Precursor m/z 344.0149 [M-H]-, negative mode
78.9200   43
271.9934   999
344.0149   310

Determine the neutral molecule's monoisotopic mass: 345.0212. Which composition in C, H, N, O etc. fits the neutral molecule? C13H16BrNO5. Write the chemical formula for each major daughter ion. 271.9934 C10H11BrNO3-, 78.9200 Br-. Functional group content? carboxylic acid, amide, furan, aryl bromide. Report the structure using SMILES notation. O=C(O)CCN(C(=O)c1coc(Br)c1)C1CCOCC1. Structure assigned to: 3-[1-(5-bromofuran-3-yl)-N-(oxan-4-yl)formamido]propanoic acid. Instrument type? Bruker timsTOF Pro 2. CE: 20 eV. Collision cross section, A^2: 173.8.
